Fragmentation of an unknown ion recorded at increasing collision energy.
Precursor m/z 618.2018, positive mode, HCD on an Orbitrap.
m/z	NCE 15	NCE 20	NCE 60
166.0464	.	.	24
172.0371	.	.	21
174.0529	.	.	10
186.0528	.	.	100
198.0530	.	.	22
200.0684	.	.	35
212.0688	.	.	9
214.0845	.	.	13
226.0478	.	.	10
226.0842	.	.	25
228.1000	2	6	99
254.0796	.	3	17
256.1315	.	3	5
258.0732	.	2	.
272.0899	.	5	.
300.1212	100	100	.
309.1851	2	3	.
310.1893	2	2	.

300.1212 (C15H17F3NO2+) is most intense at low collision energy but is overtaken by 186.0528 (C9H7F3N+) at high collision energy.
ADDUCT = [M+NH4]+
FRAGMENTS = 300.1212 C15H17F3NO2+, 228.1000 C12H13F3N+, 226.0842 C12H11F3N+, 200.0684 C10H9F3N+, 198.0530 C10H7F3N+, 186.0528 C9H7F3N+, 174.0529 C8H7F3N+, 172.0371 C8H5F3N+
FORMULA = C26H25F9N2O4
SMILES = CCOC(=O)N1c2ccc(C(F)(F)F)cc2C(N(Cc2cc(C(F)(F)F)cc(C(F)(F)F)c2)C(=O)OC)CC1CC
NAME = Torcetrapib
